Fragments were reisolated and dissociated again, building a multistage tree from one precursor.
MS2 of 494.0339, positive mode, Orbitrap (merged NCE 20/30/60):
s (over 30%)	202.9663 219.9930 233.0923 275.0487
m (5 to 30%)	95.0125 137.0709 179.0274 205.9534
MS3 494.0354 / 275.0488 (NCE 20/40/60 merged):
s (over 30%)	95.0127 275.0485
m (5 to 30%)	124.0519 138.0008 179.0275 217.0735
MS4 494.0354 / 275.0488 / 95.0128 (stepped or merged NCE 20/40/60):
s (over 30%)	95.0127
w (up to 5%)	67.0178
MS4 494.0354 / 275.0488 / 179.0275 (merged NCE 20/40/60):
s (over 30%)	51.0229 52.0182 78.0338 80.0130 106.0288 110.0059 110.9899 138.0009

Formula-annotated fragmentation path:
C21H18Cl2N3O5S+, minus C8H7Cl2NO2 gives C13H11N2O3S+, minus C8H8N2OS gives C5H3O2+
C21H18Cl2N3O5S+, minus C8H7Cl2NO2 gives C13H11N2O3S+, minus C5H4O2 gives C8H7N2OS+
Adduct: [M+H]+
Formula: C21H17Cl2N3O5S
Smiles: COc1ccc(NC(=O)c2ccco2)cc1NC(=S)NC(=O)c1cc(Cl)cc(Cl)c1OC
Name: N-[3-({[(3,5-dichloro-2-methoxybenzoyl)amino]carbothioyl}amino)-4-methoxyphenyl]-2-furamide
